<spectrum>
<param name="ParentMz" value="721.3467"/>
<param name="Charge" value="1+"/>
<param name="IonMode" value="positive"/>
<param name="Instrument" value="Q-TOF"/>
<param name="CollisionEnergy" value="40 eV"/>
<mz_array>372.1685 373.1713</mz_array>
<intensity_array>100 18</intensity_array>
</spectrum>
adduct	[2M+Na]+
formula	C21H23N3O2
